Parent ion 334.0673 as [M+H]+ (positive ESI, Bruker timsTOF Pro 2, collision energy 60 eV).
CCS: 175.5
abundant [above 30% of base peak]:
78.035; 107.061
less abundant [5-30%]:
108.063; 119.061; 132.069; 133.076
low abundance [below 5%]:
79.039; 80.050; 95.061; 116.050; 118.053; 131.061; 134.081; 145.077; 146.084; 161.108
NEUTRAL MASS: 333.0589
FRAGMENTS: 133.076 C8H9N2+; 132.069 C8H8N2+; 119.061 C7H7N2+; 107.061 C6H7N2+; 78.035 C5H4N+
FORMULA: C14H16BrN5
GROUPS: aniline nitrogen, pyridine, piperidine, pyrimidine, aryl bromide
NAME: 5-bromo-N-[1-(pyridin-2-yl)piperidin-4-yl]pyrimidin-2-amine
SMILES: Brc1cnc(NC2CCN(c3ccccn3)CC2)nc1
